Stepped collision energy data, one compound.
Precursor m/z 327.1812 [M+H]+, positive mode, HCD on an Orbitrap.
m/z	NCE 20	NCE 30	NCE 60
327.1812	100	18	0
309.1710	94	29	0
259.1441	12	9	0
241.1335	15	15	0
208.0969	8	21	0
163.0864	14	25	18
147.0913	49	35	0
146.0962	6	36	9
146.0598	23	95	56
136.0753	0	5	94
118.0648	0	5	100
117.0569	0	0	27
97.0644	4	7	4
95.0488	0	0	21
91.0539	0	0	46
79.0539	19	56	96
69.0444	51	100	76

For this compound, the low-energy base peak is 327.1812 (C18H23N4O2+) and the high-energy base peak is 118.0648 (C8H8N+).
Question: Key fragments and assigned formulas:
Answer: 309.1710 C18H21N4O+, 259.1441 C15H19N2O2+, 241.1335 C15H17N2O+, 163.0864 C9H11N2O+, 147.0913 C9H11N2+, 146.0598 C9H8NO+, 136.0753 C8H10NO+, 118.0648 C8H8N+
Question: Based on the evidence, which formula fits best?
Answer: C18H22N4O2
Question: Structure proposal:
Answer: C1(O)CC(Cn2cccn2)CC1NC(=O)c1ccnc2c1CCC2
